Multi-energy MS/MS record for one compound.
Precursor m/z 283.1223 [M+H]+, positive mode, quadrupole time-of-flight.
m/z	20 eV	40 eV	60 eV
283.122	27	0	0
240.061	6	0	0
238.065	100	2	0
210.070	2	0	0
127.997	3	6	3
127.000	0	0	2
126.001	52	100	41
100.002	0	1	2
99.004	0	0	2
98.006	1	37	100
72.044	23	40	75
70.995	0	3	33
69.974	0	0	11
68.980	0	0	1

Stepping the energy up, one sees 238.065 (C10H12N3O2S+) lose its lead to 98.006 (C4H4NS+).
Composition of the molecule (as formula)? C12H18N4O2S
Translate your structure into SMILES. Cc1cc(C(=O)N2CCN(C(=O)N(C)C)CC2)ns1
Best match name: N,N-dimethyl-4-(5-methyl-1,2-thiazole-3-carbonyl)piperazine-1-carboxamide
